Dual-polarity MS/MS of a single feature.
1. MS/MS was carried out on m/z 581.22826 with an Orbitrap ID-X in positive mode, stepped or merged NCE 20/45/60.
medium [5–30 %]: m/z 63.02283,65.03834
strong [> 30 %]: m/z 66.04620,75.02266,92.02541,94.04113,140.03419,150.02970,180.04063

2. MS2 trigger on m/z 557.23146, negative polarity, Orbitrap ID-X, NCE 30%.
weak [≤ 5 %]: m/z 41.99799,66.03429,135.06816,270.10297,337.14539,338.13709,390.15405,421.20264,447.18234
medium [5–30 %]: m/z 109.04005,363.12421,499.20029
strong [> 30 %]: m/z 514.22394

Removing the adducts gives 558.2390 from 581.22826 as [M+Na]+, 558.2387 from 557.23146 as [M-H]-.
formula: C30H31FN6O4
fragments: from the [M+Na]+ precursor, 75.02266 C6H3+
smiles: COc1c(C)cc(NC(=O)c2nn(Cc3ccc(F)cc3)c3c2CN(C(=O)c2ccc[nH]2)CC3(C)C(N)=O)cc1C
